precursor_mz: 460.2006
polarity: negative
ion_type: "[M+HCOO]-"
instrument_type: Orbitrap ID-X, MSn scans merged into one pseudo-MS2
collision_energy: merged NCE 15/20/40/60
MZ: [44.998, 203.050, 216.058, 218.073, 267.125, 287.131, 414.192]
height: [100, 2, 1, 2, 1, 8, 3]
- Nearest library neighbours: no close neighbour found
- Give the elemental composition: C21H26FN5O3
- Precursor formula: C22H27FN5O5-
- Groups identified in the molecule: methoxy, urea, benzene ring, piperazine, pyrimidine, aryl fluoride
- Identify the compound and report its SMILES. O1CCC(NC(=O)N2CCN(c3ncnc(-c4ccc(OC)cc4)c3F)CC2)CC1
- Identity: 4-[5-Fluoro-6-(4-methoxyphenyl)pyrimidin-4-yl]-N-(oxan-4-yl)piperazine-1-carboxamide
